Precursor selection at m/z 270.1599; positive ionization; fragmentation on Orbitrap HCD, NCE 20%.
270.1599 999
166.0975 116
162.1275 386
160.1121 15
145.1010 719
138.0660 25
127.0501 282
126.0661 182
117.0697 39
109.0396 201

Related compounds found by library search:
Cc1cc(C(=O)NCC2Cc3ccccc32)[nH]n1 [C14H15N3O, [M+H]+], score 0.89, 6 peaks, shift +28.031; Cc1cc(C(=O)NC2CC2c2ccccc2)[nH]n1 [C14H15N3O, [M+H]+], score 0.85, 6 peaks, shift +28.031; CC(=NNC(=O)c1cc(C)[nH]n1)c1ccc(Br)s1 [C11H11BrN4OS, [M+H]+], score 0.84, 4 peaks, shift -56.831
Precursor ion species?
[M+H]+
Best-fit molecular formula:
C16H19N3O
What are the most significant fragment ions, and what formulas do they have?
162.1275 C11H16N+, 145.1010 C11H13+, 109.0396 C5H5N2O+
Write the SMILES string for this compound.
CCC1Cc2ccccc2CN1C(=O)c1cc(C)[nH]n1
